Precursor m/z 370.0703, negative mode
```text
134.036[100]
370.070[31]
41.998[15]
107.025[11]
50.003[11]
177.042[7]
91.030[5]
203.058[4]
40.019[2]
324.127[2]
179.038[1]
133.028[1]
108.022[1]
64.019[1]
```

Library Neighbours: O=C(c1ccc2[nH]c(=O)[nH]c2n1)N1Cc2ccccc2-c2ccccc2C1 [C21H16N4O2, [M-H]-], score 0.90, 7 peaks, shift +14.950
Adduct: [M-H]-
Candidate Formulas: C12H15Cl2N9O (-0.2 ppm), C23H14FNOS (-1.2 ppm), C17H22ClNO2S2 (-1.3 ppm), C17H14ClN5O3 (-2.5 ppm), C14H17N3O7S (-3.1 ppm); 71 CHNOPSFCl formulas within 5 ppm
Formula: C17H14ClN5O3
Groups: amide; lactam; benzene ring; pyridine; imidazole; aryl chloride
Smiles: O=C(NC1CCN(c2cccc(Cl)c2)C1=O)c1ccc2[nH]c(=O)[nH]c2n1
Name: N-[1-(3-chlorophenyl)-2-oxopyrrolidin-3-yl]-2-oxo-1H,2H,3H-imidazo[4,5-b]pyridine-5-carboxamide
Instrument: Orbitrap ID-X, MSn scans merged into one pseudo-MS2
Collision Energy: merged NCE 20/40/45/60
